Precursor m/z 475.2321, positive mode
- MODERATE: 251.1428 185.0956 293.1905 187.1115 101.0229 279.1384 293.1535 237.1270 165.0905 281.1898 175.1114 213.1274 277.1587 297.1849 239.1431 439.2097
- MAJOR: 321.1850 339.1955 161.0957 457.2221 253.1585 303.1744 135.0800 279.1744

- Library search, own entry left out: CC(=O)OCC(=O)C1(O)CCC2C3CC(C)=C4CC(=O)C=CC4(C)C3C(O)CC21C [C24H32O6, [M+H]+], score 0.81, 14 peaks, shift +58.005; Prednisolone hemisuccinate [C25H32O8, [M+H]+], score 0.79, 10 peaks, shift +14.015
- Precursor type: [M+H]+
- Empirical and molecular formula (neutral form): C26H34O8
- MS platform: Orbitrap ID-X
- Energy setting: NCE 15
